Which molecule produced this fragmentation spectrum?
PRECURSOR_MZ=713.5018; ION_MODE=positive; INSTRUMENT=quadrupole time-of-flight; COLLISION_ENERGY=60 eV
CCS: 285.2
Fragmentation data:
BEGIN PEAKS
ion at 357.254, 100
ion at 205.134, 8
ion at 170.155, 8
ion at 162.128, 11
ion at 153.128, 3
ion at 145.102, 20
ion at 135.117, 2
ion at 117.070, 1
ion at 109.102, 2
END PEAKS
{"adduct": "[2M+H]+", "neutral_mass": "356.2464", "formula": "C22H32N2O2", "rdbe": "8", "smiles": "O=C(NCCC1Cc2ccccc2C1)NC1CCC2(CCOCC2)CC1"}
